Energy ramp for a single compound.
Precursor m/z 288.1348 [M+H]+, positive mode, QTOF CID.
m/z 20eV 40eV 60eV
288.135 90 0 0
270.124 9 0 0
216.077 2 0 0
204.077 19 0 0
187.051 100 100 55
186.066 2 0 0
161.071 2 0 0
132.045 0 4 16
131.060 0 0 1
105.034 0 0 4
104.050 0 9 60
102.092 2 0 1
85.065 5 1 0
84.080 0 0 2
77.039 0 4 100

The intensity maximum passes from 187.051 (C10H7N2O2+) at low energy to 77.039 (C6H5+) at high energy.
Fragments	204.077 C10H10N3O2+, 187.051 C10H7N2O2+, 77.039 C6H5+
Formula	C15H17N3O3
Smiles	O=C(NCC1CCCO1)c1nn(-c2ccccc2)cc1O
